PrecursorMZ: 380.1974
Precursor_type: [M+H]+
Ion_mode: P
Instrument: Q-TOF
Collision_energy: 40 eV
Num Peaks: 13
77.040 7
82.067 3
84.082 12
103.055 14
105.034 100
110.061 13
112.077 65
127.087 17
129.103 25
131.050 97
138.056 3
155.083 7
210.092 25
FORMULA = C22H25N3O3
FRAGMENTS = 210.092 C14H12NO+, 131.050 C9H7O+, 129.103 C6H13N2O+, 112.077 C6H10NO+, 105.034 C7H5O+
GROUPS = amide, benzene ring, piperidine
SMILES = NC(=O)C1CCN(C(=O)CC(NC(=O)c2ccccc2)c2ccccc2)CC1
